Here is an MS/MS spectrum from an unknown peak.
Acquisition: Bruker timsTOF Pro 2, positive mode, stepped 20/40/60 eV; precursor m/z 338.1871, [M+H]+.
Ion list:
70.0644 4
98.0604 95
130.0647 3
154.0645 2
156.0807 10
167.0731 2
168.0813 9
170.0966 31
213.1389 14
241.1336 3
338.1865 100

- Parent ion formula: C20H24N3O2+
- Major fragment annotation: 213.1389 C14H17N2+; 170.0966 C12H12N+; 98.0604 C5H8NO+
- m/z 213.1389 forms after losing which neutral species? C6H7NO2
- From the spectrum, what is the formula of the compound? C20H23N3O2
- Count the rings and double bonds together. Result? 11
- Predicted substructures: amide, lactam, benzene ring, pyridine, piperidine
- Structure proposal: CN1C(=O)CCC1C(=O)N1CCC(c2cccc3cnccc23)CC1
